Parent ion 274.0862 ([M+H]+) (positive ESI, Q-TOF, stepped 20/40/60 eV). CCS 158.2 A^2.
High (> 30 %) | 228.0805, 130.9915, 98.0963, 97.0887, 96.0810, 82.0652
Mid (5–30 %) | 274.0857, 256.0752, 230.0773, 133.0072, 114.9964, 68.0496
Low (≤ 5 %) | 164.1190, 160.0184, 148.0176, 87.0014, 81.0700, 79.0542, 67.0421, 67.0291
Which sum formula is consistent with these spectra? C10H15N3O4S. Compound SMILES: CCC1(C(=O)O)CCN(S(=O)(=O)c2cnc[nH]2)C1.
